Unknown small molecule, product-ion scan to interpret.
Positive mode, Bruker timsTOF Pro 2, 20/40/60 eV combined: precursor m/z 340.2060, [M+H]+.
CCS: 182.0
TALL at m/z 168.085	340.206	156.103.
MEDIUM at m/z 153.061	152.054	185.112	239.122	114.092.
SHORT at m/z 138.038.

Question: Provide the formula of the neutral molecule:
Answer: C17H29N3O2S
Question: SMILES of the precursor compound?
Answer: CC(NC(=O)CCNC(=O)C(C)(C)C)c1nc(C(C)(C)C)cs1
